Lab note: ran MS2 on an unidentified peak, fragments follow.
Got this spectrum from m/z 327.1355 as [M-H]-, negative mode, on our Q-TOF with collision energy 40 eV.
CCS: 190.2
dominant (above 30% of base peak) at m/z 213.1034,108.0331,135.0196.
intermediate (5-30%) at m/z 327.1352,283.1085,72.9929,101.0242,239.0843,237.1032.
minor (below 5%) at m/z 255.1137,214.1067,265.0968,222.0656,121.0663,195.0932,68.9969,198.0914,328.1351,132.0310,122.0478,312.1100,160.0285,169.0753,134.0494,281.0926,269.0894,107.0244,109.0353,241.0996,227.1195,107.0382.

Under [M-H]-, neutral M equals 327.1355 + 1.0073 = 328.1428 Da.
Only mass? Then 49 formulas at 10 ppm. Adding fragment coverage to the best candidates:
C18H20N2O4 +1.4 ppm, 97%
C12H21N6O3P +4.6 ppm, 97%
C11H17FN8O3 +6.1 ppm, 96%
Result: C18H20N2O4 (+1.4 ppm, RDBE 10). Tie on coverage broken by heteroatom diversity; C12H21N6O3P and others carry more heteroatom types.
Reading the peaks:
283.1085 C16H15N2O3-, loss of C2H4O
213.1034 C13H13N2O-, loss of C5H6O3
135.0196 C6H3N2O2-, loss of C12H16O2
108.0331 C5H4N2O-, loss of C13H15O3
101.0242 C4H5O3-, loss of C14H14N2O
Annotation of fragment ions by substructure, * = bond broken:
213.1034 *Nc1ccc(Oc2cccc(CC)c2)nc1
135.0196 *Oc1ccc(NC(*)=O)cn1
108.0331 *Nc1ccc(O*)nc1
All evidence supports C18H20N2O4 with the connectivity O=C(Nc1ccc(Oc2cccc(CC)c2)nc1)C1COCCO1.
